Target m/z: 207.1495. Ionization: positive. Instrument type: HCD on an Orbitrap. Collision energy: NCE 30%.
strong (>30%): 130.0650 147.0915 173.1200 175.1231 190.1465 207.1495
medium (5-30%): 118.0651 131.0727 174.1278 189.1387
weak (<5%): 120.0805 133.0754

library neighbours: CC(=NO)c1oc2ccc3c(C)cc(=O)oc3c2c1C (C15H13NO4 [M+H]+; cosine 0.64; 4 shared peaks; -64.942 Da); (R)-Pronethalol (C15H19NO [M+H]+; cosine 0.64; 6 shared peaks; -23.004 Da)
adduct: [M+H]+
formula: C12H18N2O
fragments: 190.1465 C12H18N2+, 189.1387 C12H17N2+, 175.1231 C11H15N2+, 174.1278 C12H16N+, 173.1200 C12H15N+, 147.0915 C9H11N2+, 131.0727 C9H9N+, 130.0650 C9H8N+
neutral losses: H2O (water) to 189.1387
class: Benzenoids > Benzene and substituted derivatives > Toluenes
smiles: CCCCc1ccc(N=CNO)c(C)c1
